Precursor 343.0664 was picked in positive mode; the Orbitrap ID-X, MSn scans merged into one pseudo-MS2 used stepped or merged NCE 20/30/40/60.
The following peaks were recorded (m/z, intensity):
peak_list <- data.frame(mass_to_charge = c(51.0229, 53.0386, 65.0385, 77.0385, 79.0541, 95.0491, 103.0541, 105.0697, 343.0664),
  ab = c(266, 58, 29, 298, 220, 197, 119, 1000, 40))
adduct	[M+H]+
formula	C18H15ClN2OS
smiles	Cc1ccccc1CSc1nccn(-c2cccc(Cl)c2)c1=O
